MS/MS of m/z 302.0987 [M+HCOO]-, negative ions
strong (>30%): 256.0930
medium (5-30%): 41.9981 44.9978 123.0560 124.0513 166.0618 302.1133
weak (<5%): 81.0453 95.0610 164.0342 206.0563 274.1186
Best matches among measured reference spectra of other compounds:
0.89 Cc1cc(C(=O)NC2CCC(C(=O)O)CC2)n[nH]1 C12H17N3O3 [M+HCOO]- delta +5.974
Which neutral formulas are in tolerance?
C10H15N3O5 (-2.6 ppm), C11H16FN3OS (+2.7 ppm), C10H18ClF2NO2 (+4.2 ppm), C10H21ClFNOS (-4.4 ppm); 10 CHNOPSFCl formulas within 5 ppm
Write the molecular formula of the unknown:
C10H15N3O5
Fingerprint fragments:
41.9981 = cyanate
Into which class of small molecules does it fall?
Nucleosides, nucleotides, and analogues / Pyrimidine nucleosides
Structure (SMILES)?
Cc1cn(C2OC(CO)C(O)C2O)c(=O)nc1N
Known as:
5-Methylcytidine
Which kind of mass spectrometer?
Orbitrap ID-X
Which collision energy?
stepped or merged NCE 15/20/60
